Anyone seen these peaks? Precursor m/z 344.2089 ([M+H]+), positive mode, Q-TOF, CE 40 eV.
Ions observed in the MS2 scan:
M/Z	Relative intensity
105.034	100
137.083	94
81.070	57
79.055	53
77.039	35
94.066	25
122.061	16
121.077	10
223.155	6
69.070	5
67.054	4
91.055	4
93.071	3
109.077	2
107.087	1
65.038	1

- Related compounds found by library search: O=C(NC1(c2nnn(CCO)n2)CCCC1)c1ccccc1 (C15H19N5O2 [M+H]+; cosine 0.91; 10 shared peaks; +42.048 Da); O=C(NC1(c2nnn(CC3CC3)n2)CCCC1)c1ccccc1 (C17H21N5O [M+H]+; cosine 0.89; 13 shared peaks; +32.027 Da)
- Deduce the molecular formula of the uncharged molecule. C18H25N5O2
- Which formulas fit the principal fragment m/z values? 223.155 C11H19N4O+; 137.083 C6H9N4+; 122.061 C7H8NO+; 105.034 C7H5O+; 94.066 C6H8N+; 79.055 C6H7+; 77.039 C6H5+; 69.070 C5H9+
- Do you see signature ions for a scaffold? 105.034 = benzoyl; 77.039 = phenyl
- SMILES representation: CC(C)(O)CCn1nnc(C2(NC(=O)c3ccccc3)CCCC2)n1
